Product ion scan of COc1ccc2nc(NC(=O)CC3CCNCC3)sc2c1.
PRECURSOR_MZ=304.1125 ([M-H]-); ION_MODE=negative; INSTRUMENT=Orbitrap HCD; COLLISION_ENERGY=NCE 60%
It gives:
# dominant (over 30%)
162.996 [C7H3N2OS-],164.004 [C7H4N2OS-],190.991 [C8H3N2O2S-]
# intermediate (5 to 30%)
57.975,135.985
